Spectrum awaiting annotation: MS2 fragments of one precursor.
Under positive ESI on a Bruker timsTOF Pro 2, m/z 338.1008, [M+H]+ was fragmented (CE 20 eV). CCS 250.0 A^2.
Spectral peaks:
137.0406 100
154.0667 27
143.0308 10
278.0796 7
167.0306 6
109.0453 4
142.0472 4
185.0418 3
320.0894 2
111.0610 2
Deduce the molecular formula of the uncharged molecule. C17H14F3NO3. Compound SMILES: Cc1c(F)cccc1C(=O)NC(CC(=O)O)c1ccc(F)cc1F.
